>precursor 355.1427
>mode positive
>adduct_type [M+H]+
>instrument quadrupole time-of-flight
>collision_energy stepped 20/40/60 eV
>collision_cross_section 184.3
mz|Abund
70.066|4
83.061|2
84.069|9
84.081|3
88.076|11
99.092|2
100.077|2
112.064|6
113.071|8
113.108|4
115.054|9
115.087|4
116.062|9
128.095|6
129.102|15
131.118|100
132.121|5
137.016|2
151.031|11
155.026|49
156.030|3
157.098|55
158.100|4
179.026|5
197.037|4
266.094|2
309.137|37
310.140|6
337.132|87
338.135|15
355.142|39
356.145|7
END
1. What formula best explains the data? C17H23ClN2O4
2. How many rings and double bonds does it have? 7
3. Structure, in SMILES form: CC(CC(=O)N1CCN(CCO)CC1)(C(=O)O)c1ccc(Cl)cc1
